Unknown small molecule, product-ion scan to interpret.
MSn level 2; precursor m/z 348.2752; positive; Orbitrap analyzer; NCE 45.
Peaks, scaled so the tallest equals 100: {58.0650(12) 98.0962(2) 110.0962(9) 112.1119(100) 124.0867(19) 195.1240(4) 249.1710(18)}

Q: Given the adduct [M+H]+, what is the neutral mass? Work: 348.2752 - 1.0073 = 347.2679 Da.
Even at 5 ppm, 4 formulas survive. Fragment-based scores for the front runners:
C19H41NS2 -0.3 ppm, 70%
C19H33N5O -1.7 ppm, 100%
C18H37NO5 +2.2 ppm, 70%
C16H34FN5O2 -5.0 ppm, 75%
Formula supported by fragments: C19H33N5O, -1.7 ppm, RDBE 6.
Reading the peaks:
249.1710 C13H21N4O+, loss of C6H13N
195.1240 C9H15N4O+, loss of C10H19N
124.0867 C6H10N3+, loss of C13H24N2O
112.1119 C7H14N+, loss of C12H20N4O
110.0962 C7H12N+, loss of C12H22N4O
58.0650 C3H8N+, loss of C16H26N4O
Explained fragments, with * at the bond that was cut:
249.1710 *CC1CCCN(CC(=O)Nc2cc(C)nn2C)C1
112.1119 *CN1CCCCCC1
110.0962 *CN1CCCCCC1
Top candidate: 2-{3-[(azepan-1-yl)methyl]piperidin-1-yl}-N-(1,3-dimethyl-1H-pyrazol-5-yl)acetamide, C19H33N5O, SMILES Cc1cc(NC(=O)CN2CCCC(CN3CCCCCC3)C2)n(C)n1
